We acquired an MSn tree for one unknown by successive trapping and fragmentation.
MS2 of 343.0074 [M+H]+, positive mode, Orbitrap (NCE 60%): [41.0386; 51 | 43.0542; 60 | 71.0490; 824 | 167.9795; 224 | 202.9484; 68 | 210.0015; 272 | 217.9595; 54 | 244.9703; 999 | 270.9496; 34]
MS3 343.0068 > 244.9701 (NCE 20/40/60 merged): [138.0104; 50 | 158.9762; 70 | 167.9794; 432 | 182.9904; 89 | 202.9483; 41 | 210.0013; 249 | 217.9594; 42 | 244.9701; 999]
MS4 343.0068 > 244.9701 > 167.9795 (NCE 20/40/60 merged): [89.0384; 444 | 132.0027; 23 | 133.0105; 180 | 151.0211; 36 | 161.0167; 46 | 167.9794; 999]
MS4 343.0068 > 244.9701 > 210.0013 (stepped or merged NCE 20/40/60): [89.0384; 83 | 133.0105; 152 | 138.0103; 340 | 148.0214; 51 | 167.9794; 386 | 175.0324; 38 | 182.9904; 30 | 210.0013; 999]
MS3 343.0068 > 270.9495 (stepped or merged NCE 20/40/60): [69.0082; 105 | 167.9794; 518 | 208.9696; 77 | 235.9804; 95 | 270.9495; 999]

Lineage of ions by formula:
C14H13Cl2N2O2S+ -(C5H6O2)-> C9H7Cl2N2S+ -(Cl)-> C9H7ClN2S+
C14H13Cl2N2O2S+ -(C4H8O)-> C10H5Cl2N2OS+
Question: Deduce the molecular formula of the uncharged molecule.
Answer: C14H12Cl2N2O2S
Question: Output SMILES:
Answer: O=C(Nc1nc(-c2ccc(Cl)cc2Cl)cs1)C1CCCO1
